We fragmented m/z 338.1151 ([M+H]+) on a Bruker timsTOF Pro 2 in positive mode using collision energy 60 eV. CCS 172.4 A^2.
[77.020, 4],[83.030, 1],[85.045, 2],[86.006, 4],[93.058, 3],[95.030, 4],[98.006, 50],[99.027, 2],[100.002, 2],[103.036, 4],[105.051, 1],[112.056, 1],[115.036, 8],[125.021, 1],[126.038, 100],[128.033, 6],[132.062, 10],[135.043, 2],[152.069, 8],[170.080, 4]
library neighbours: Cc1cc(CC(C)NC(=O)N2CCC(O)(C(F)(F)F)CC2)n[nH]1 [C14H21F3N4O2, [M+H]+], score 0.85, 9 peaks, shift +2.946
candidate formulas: C13H18F3N3O2S (+1.9 ppm), C11H15N9O2S (+2.6 ppm), C13H13F2N7O2 (-6.1 ppm), C11H12FN9O3 (+9.2 ppm); 69 CHNOPSFCl formulas within 10 ppm
formula: C13H18F3N3O2S
precursor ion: C13H19F3N3O2S+
smiles: CCC(NC(=O)N1CCC(O)(C(F)(F)F)CC1)c1nccs1
